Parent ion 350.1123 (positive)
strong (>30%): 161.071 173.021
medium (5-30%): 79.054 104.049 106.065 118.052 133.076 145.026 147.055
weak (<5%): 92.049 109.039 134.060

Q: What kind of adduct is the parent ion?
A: [M+H]+
Q: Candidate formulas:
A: C13H16N7O3P (-0.6 ppm), C11H25ClNO7P (-2.0 ppm), C11H16F5N3O4 (-3.1 ppm), C17H14F3N3O2 (+3.5 ppm), C15H11N9O2 (+4.2 ppm); 45 CHNOPSFCl formulas within 5 ppm
Q: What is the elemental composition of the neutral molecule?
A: C17H14F3N3O2
Q: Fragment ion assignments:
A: 173.021 C8H4F3O+; 161.071 C9H9N2O+; 147.055 C8H7N2O+; 145.026 C7H4F3+; 133.076 C8H9N2+
Q: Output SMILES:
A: Cn1nccc1-c1ccc(CNC(=O)c2ccccc2C(F)(F)F)o1
Q: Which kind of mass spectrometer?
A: Orbitrap ID-X
Q: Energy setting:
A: NCE 60
